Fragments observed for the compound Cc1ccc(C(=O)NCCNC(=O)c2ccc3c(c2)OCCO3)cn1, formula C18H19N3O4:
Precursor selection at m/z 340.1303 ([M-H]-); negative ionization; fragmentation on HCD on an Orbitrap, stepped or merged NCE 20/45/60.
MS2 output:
#1 41.9980	46% (CNO-)
#2 92.0499	4% (C6H6N-)
#3 135.0557	22% (C7H7N2O-)
#4 178.0501	19% (C9H8NO3-)
#5 340.1302	100% (C18H18N3O4-)
